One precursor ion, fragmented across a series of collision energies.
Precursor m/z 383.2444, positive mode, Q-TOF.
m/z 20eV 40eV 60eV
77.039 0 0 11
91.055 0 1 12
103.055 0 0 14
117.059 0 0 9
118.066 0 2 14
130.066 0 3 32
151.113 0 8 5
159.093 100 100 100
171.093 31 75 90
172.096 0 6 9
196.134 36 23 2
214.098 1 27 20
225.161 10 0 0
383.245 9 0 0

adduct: [M+H]+
fragments: 214.098 C12H12N3O+; 196.134 C11H18NO2+; 171.093 C11H11N2+; 159.093 C10H11N2+; 130.066 C9H8N+; 118.066 C8H8N+; 91.055 C7H7+; 77.039 C6H5+
formula: C22H30N4O2
smiles: Cc1nn(-c2ccccc2)cc1CNC(=O)N1CCCC(C2CCCCO2)C1
name: N-[(3-methyl-1-phenyl-1H-pyrazol-4-yl)methyl]-3-(oxan-2-yl)piperidine-1-carboxamide
